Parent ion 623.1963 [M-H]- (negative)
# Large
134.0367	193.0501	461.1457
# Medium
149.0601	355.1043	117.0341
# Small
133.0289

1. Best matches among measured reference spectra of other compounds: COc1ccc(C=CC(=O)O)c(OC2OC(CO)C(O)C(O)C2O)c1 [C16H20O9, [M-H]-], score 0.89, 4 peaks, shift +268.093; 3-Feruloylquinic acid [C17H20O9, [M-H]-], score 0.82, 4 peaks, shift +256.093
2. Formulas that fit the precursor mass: C21H37ClN10O6S2 (+1.3 ppm), C19H39ClFN8O8PS (+2.2 ppm), C29H36O15 (-3.0 ppm), C24H44ClF6O3PS2 (-4.2 ppm); 468 CHNOPSFCl formulas within 5 ppm
3. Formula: C29H36O15
4. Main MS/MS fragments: 193.0501 C10H9O4-, 149.0601 C9H9O2-, 134.0367 C8H6O2-, 133.0289 C8H5O2-, 117.0341 C8H5O-
5. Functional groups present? ester; alcohol; methoxy; glycoside; benzene ring
6. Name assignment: Bletilloside A
7. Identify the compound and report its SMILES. C(OC(=O)C=Cc1ccc(OC2OC(CO)C(O)C(O)C2O)c(OC)c1)c1ccc(OC2OC(CO)C(O)C(O)C2O)cc1
8. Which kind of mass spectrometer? Orbitrap ID-X
9. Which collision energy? NCE 15/20/60 merged
